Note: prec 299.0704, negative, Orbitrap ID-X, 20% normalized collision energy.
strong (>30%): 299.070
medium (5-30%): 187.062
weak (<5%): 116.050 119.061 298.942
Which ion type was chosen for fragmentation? [M-H]-
Which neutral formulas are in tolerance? C10H18F2N2O2S2 (-0.3 ppm), C15H13ClN4O (-0.4 ppm), C11H22FO2PS2 (-2.0 ppm), C9H14F2N2O7 (+2.6 ppm), C12H13F5O3 (-2.7 ppm); 29 CHNOPSFCl formulas within 5 ppm
Composition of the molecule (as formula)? C15H13ClN4O
Best-matching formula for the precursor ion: C15H12ClN4O-
Determine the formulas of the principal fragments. 187.062 C9H7N4O-
Functional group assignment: amide, benzene ring, aryl chloride
Top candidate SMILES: Cn1nnc2cc(CNC(=O)c3cccc(Cl)c3)ccc21
What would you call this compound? 3-CHLORO-N-[(1-METHYL-1H-1,2,3-BENZOTRIAZOL-5-YL)METHYL]BENZAMIDE
